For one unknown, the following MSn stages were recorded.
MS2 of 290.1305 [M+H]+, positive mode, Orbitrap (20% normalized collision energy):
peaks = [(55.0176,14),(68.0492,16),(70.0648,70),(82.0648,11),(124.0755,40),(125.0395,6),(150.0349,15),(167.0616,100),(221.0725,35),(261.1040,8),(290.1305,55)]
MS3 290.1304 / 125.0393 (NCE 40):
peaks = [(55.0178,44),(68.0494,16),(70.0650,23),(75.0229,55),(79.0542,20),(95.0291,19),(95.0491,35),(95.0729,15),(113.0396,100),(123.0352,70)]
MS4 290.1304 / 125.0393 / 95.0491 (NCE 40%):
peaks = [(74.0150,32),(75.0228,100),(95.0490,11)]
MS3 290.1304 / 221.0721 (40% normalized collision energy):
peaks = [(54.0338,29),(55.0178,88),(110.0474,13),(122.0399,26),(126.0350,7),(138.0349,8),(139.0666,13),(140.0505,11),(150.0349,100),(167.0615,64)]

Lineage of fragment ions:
C15H17FN3O2+, minus C8H11N3O gives C7H6FO+
C15H17FN3O2+, minus C4H7N gives C11H10FN2O2+
Formula	C15H16FN3O2
Smiles	Fc1ccc(OCc2noc(C3CC34CCNC4)n2)cc1
